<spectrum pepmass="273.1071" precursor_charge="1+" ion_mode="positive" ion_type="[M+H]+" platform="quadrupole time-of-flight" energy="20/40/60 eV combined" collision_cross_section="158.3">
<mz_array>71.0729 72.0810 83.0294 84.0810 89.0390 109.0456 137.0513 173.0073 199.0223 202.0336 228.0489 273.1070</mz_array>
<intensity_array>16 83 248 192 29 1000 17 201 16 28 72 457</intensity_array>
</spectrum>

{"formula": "C12H17FN2O2S", "smiles": "Cc1c(F)cccc1S(=O)(=O)N1CC(N(C)C)C1"}
